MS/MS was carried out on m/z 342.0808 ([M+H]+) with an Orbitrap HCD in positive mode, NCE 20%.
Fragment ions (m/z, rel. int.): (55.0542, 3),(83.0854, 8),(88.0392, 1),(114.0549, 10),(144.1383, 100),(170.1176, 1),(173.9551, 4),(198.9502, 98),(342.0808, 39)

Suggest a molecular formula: C14H20BrN3O2
Canonical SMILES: c1cc(NC(=O)N2CCOCC2CC(C)C)c(Br)cn1
